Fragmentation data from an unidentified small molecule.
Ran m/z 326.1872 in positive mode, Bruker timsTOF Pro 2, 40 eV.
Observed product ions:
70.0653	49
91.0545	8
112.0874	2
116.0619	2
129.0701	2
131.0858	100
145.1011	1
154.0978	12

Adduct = [M+H]+
Precursor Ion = C19H24N3O2+
Diagnostic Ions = 91.0545 = benzyl/tropylium, 70.0653 = pyrrolinium (proline/pyrrolidine immonium)
Formula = C19H23N3O2
Rdbe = 10
Groups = amide, benzene ring, pyrrolidine
Smiles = Cc1nc(C2CCCN2C(=O)CC2CCCc3ccccc32)no1
